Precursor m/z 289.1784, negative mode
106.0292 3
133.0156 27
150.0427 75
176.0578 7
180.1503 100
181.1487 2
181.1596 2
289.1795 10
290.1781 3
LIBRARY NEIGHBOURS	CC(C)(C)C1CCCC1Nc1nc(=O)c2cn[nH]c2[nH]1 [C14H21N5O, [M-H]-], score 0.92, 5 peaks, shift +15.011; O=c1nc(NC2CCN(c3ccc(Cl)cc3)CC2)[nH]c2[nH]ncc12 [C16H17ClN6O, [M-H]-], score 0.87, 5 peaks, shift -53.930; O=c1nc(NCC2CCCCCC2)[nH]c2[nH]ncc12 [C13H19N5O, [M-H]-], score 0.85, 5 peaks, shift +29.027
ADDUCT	[M-H]-
FORMULA	C14H22N6O
FRAGMENTS	176.0578 C7H6N5O-; 150.0427 C5H4N5O-; 133.0156 C5HN4O-
SMILES	CC1CCN(CC(C)Nc2nc(=O)c3cn[nH]c3[nH]2)CC1
INSTRUMENT	Bruker timsTOF Pro 2
COLLISION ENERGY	40 eV
CCS	176.6
